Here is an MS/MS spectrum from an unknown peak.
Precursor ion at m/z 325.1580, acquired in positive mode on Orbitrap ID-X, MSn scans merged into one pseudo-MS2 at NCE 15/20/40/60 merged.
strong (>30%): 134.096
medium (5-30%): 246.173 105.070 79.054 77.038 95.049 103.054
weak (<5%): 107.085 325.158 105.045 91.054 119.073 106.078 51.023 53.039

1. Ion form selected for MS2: [M+H]+
2. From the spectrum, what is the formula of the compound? C16H24N2O3S
3. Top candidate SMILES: c1ccc(C)c(C)c1N(CC(=O)NC1CCCC1)S(C)(=O)=O
